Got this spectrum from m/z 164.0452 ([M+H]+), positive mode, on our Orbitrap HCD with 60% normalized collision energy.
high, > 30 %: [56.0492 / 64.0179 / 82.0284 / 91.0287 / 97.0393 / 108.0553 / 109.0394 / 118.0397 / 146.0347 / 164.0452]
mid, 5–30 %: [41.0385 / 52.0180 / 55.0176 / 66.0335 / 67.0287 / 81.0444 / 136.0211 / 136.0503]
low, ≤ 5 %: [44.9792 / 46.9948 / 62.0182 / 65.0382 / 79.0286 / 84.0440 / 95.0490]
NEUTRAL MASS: 163.0382
PRECURSOR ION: C7H6N3O2+
FRAGMENTS: 146.0347 C7H4N3O+; 136.0503 C6H6N3O+; 118.0397 C6H4N3+
NEUTRAL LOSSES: H2O (water) to 146.0347; CO (carbon monoxide) to 136.0503; CH2O2 (formic acid (or H2O + CO)) to 118.0397
FORMULA: C7H5N3O2
RDBE: 7
GROUPS: carboxylic acid, pyrazole, pyrimidine
SMILES: O=C(O)c1cnn2cccnc12
